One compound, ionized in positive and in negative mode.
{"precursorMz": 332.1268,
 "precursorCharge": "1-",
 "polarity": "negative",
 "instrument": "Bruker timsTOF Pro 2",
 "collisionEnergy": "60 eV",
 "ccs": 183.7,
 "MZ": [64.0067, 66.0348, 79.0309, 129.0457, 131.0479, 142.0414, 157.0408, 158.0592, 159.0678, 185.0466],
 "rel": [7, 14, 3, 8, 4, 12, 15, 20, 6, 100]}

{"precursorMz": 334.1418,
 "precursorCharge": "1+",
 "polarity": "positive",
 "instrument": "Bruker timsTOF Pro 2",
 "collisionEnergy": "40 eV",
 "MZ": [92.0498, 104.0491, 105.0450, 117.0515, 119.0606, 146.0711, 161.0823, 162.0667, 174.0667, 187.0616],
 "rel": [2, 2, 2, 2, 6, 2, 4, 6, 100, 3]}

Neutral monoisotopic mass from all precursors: 333.1341 from 332.1268 as [M-H]-; 333.1345 from 334.1418 as [M+H]+.
- Neutral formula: C17H15N7O
- Identify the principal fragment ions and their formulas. from the [M-H]- precursor, 185.0466 C9H5N4O-; 157.0408 C9H5N2O-; 142.0414 C8H4N3-; 129.0457 C8H5N2-; 66.0348 C4H4N-
- Identify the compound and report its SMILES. Cn1ncc(C(=O)Nc2ccc(-c3nnc[nH]3)cc2)c1-n1cccc1
